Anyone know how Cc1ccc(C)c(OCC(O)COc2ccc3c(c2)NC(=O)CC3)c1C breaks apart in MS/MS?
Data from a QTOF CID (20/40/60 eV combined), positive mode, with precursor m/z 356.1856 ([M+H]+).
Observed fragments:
91.055 | 8% C7H7+
118.066 | 7% C8H8N+
119.086 | 20% C9H11+
137.097 | 13% C9H13O+
146.061 | 12% C9H8NO+
149.096 | 12% C10H13O+
163.064 | 9% C9H9NO2+
164.071 | 9% C9H10NO2+
174.092 | 29% C11H12NO+
175.111 | 24% C12H15O+
176.071 | 17% C10H10NO2+
202.087 | 100% C12H12NO2+
220.098 | 12% C12H14NO3+
356.186 | 17% C21H26NO4+
Collision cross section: 179.1
